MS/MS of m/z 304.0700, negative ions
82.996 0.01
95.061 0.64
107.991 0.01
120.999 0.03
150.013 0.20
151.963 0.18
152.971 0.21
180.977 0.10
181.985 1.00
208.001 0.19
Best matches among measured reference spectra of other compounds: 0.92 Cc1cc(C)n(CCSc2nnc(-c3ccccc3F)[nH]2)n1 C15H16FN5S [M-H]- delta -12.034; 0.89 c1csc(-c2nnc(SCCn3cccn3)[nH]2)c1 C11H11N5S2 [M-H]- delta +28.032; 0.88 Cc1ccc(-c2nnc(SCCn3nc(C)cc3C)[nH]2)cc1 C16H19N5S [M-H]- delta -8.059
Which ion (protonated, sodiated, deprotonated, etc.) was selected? [M-H]-
Neutral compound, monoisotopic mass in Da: 305.0769
Possible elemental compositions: C13H15N5S2 (+1.3 ppm), C10H16FN5OS2 (-2.5 ppm), C9H21ClFN3OS2 (-8.5 ppm), C12H14ClF2N3O2 (+9.9 ppm); 56 CHNOPSFCl formulas within 10 ppm
Composition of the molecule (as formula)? C13H15N5S2
The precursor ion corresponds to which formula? C13H14N5S2-
Major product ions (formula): 181.985 C6H4N3S2-, 150.013 C6H4N3S-, 95.061 C5H7N2-
Putative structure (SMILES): Cc1cc(C)n(CCSc2nnc(-c3cccs3)[nH]2)n1
MS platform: Bruker timsTOF Pro 2
Which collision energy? 40 eV
CCS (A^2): 174.0
